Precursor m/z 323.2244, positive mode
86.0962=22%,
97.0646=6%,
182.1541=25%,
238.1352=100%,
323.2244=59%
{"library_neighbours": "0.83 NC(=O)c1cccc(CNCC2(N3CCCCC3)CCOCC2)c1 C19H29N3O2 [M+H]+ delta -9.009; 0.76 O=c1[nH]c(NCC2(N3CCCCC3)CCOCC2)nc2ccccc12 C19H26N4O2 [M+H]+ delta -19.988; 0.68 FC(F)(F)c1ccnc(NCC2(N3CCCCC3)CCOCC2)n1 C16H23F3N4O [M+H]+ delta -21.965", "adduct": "[M+H]+", "candidate_formulas": "C17H27FN4O (+0.7 ppm), C16H34O4S (-2.0 ppm), C17H35FS2 (+2.2 ppm), C14H28F2N4O2 (-2.8 ppm); 9 CHNOPSFCl formulas within 5 ppm", "formula": "C17H27FN4O", "smiles": "Cc1nc(C)c(F)c(NCC2(N3CCCCC3)CCOCC2)n1", "instrument": "Orbitrap ID-X", "collision_energy": "20% (normalized)"}
